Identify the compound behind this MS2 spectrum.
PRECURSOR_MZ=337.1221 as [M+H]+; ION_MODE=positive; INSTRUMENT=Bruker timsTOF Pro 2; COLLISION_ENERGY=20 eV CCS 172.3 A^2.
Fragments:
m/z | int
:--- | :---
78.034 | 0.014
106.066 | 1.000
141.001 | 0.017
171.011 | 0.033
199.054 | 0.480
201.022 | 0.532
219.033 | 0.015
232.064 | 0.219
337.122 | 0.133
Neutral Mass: 336.1144
Precursor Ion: C16H21N2O4S+
Fragments: 201.022 C8H9O4S+, 199.054 C8H11N2O2S+, 106.066 C7H8N+
Formula: C16H20N2O4S
Rdbe: 8
Groups: methoxy; sulfonamide; benzene ring; pyridine
Smiles: COc1cccc(OC)c1S(=O)(=O)N(C)C(C)c1ccccn1
